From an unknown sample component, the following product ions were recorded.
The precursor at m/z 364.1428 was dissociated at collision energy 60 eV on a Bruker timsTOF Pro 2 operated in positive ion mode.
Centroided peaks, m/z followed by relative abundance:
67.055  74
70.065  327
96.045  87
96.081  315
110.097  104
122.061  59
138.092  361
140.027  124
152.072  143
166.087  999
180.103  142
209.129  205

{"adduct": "[M+H]+", "formula": "C18H22ClN3O3", "smiles": "O=C(CN1CCC(N2C(=O)CCCC2=O)CC1)Nc1ccc(Cl)cc1"}
